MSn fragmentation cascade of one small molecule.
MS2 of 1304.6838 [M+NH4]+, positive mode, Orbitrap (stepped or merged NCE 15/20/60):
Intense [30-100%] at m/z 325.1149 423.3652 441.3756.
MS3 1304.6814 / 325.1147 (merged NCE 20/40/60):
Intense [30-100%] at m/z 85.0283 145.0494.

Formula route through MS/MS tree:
C60H106NO29+, minus C48H85NO19 gives C12H21O10+
Formula: C60H102O29
Smiles: CC(CCC(OC1OC(COC2OC(CO)C(O)C(O)C2O)C(O)C(O)C1OC1OC(CO)C(O)C(O)C1O)C(C)(C)O)C1CCC2(C)C3CC=C4C(CCC(OC5OC(CO)C(OC6OC(CO)C(O)C(O)C6O)C(O)C5O)C4(C)C)C3(C)C(O)CC12C
Name: Isomogroside V
